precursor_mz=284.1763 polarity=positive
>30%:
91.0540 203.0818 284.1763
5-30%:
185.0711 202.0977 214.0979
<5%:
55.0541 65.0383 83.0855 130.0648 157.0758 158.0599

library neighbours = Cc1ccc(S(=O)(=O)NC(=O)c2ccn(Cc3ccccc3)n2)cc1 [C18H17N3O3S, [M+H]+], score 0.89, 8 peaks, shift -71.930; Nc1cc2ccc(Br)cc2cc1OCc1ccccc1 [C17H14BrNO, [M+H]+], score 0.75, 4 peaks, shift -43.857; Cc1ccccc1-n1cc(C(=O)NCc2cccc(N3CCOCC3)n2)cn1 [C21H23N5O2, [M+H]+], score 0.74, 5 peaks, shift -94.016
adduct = [M+H]+
formula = C17H21N3O
fragments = 202.0977 C11H12N3O+, 185.0711 C11H9N2O+, 91.0540 C7H7+
smiles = CC1(C)CCCN1C(=O)c1ccn(Cc2ccccc2)n1
instrument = Orbitrap ID-X
collision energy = merged NCE 20/30/60
